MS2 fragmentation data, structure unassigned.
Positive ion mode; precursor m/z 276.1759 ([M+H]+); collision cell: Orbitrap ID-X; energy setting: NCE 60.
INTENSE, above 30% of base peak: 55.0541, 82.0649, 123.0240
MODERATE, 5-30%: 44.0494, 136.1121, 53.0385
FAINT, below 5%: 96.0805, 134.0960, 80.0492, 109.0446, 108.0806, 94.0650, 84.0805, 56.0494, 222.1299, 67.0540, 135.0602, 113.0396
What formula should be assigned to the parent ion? C17H23FNO+
Elemental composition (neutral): C17H22FNO
Identify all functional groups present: ketone, tertiary amine, benzene ring, piperidine, aryl fluoride
Annotation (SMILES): O=C(CC1CCN(CC2CC2)CC1)c1ccc(F)cc1
